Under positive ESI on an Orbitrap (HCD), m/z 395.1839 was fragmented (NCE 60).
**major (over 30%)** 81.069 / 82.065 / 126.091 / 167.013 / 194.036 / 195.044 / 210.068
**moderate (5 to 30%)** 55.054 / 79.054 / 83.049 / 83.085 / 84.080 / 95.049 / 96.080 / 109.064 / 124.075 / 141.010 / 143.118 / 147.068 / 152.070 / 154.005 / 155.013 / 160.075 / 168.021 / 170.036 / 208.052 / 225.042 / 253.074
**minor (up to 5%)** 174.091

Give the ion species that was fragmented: [M+H]+
MONOISOTOPIC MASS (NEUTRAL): 394.1772
Interpret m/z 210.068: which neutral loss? C8H15N3O2
Which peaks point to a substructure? 84.080 = tetrahydropyridinium (piperidine type)
Top-ranked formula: C19H27ClN4O3
Detected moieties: amide; methoxy; aniline nitrogen; urea; benzene ring; piperidine; pyrrolidine
Structure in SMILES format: COc1ccc(Cl)cc1N1CCC(NC(=O)N2CCC(CC(N)=O)CC2)C1
